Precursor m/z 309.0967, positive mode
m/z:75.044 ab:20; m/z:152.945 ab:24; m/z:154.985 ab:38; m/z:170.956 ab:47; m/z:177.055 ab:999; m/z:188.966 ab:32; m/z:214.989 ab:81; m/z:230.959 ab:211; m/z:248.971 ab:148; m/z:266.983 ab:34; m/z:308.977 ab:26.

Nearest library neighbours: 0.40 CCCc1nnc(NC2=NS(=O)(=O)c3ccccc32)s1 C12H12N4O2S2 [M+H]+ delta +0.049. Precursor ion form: [M+H]+. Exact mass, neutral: 308.0896. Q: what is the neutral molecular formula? C15H16O7. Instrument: Orbitrap ID-X. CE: 15% (normalized).
